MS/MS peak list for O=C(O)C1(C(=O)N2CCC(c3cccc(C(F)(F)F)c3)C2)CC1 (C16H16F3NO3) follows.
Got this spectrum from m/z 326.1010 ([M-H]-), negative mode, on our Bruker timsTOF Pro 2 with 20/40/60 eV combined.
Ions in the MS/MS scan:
'83.051' '16'
'84.046' '14'
'110.062' '100'
'125.040' '14'
'145.046' '11'
'185.058' '53'
'254.080' '3'
'282.113' '8'
'326.102' '13'
CCS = 175.5
